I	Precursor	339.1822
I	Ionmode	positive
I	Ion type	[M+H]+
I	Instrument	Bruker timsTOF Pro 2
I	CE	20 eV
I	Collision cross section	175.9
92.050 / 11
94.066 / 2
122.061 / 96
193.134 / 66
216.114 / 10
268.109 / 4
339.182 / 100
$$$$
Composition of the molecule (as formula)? C19H22N4O2
SMILES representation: COc1ncccc1CN(Cc1nc2ccccc2c(=O)[nH]1)C(C)C
